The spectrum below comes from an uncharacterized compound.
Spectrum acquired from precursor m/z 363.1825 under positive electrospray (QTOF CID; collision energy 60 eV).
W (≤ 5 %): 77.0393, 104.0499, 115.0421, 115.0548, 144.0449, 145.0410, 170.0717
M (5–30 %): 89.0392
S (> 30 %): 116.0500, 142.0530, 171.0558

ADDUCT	[M+H]+
FORMULA	C21H22N4O2
SMILES	COc1cccc(N2CCN(C(=O)c3ccn(-c4ccccc4)n3)CC2)c1
